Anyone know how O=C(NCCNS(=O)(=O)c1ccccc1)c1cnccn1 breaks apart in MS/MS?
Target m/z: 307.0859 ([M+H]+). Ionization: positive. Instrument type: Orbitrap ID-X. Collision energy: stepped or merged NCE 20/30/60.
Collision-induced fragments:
tall (above 30% of base peak) | 97.039, 150.066 [C7H8N3O+], 289.076 [C13H13N4O2S+]
medium (5-30%) | 44.049 [C2H6N+], 45.033, 95.049, 105.045, 106.040 [C5H4N3+], 125.005 [C6H5OS+], 125.034, 141.000 [C6H5O2S+], 149.082 [C7H9N4+], 164.069 [C7H8N4O+], 184.043 [C8H10NO2S+], 307.086 [C13H15N4O3S+]
short (below 5%) | 147.066 [C7H7N4+]
